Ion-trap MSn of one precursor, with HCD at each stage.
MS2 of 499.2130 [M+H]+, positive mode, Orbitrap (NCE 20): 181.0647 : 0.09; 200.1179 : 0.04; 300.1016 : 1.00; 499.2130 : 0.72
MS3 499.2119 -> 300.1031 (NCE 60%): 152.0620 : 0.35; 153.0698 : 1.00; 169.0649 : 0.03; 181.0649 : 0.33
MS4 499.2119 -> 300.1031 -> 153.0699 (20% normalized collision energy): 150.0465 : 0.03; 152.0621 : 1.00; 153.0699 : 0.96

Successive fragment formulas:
C32H27N4O2+ -(C12H13N3)-> C20H14NO2+ -(C8H5NO2)-> C12H9+
formula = C32H26N4O2
class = Benzene and substituted derivatives / Anilides
smiles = Cc1nc2c([nH]1)CCN(C(=O)c1ccc(NC(=O)c3ccccc3-c3ccccc3)cc1)c1ccccc1-2
name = Conivaptan
